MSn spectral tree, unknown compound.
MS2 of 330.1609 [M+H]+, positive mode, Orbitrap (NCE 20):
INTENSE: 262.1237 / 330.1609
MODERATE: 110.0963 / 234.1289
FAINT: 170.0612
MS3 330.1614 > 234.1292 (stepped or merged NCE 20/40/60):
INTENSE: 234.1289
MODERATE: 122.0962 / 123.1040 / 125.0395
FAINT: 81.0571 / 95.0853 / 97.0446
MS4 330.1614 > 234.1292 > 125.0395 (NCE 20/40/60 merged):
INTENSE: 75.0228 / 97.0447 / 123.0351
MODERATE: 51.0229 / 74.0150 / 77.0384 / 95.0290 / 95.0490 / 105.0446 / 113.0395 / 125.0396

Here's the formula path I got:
C18H21FN3O2+ -(C4H4N2O)-> C14H17FNO+ -(C7H11N)-> C7H6FO+
What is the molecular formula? C18H20FN3O2. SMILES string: n1(C2CC3CCC(C2)N3C(=O)COc2ccccc2F)cccn1.
